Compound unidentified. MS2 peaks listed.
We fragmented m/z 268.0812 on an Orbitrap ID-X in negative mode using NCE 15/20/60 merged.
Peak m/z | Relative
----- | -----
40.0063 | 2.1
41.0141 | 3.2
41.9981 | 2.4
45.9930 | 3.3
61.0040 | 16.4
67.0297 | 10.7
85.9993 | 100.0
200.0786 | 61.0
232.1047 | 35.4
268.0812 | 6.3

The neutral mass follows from [M+Cl]- as 268.0812 - 34.9694 = 233.1118 Da.
Neutral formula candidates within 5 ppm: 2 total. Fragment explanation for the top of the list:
C7H15N5O4 -2.6 ppm, 74%
C8H16FN5S +3.2 ppm, 7%
m/z 85.9993 unexplained by C8H16FN5S; explained by C7H15N5O4 as CN3O2-.
The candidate C7H15N5O4 wins on explained fragment intensity; error -2.6 ppm, RDBE 3.
Peak-by-peak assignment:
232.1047 C7H14N5O4-, loss of hydrogen chloride (ClH)
200.0786 C6H10N5O3-, loss of CH5ClO
85.9993 CN3O2-, loss of C6H15ClN2O2
67.0297 C3H3N2-, loss of C4H12ClN3O4
61.0040 HN2O2-, loss of C7H14ClN3O2
45.9930 NO2-, loss of C7H15ClN4O2
41.0141 CHN2-, loss of C6H14ClN3O4
These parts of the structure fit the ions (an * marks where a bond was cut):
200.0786 *C(=O)C(N)CCCN=C(N)N[N+](=O)[O-]
85.9993 *N=C(*)N[N+](=O)[O-]
67.0297 *CCN=C(*)N
61.0040 *N[N+](=O)[O-]
Can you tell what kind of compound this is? Amino acids, peptides, and analogues
Pretty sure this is COC(=O)C(N)CCCN=C(N)N[N+](=O)[O-] - formula checks out as C7H15N5O4.
